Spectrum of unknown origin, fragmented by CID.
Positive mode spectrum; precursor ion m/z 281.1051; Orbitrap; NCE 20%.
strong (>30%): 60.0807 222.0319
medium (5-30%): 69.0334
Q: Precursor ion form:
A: [M+H]+
Q: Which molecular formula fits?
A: C14H17ClN2O2
Q: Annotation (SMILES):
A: CC(C)NC(=O)c1ccc(Cl)cc1NC(=O)C1CC1
Q: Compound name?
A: 4-chloro-2-cyclopropaneamido-N-(propan-2-yl)benzamide
